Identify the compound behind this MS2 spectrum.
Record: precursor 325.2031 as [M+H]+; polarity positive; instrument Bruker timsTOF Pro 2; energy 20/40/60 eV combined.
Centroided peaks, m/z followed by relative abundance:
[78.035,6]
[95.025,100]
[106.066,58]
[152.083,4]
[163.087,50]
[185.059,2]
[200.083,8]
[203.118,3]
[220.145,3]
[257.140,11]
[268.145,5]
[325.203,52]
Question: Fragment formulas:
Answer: 268.145 C16H18N3O+, 257.140 C14H17N4O+, 200.083 C11H10N3O+, 163.087 C9H11N2O+, 152.083 C7H10N3O+, 106.066 C7H8N+, 95.025 C4H3N2O+, 78.035 C5H4N+
Question: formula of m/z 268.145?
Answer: C16H18N3O+
Question: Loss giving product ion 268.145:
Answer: C3H7N
Question: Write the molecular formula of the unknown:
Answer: C19H24N4O
Question: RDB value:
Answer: 10
Question: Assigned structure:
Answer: CC(c1ccccn1)N(C(=O)c1ccnn1C1CCCC1)C1CC1
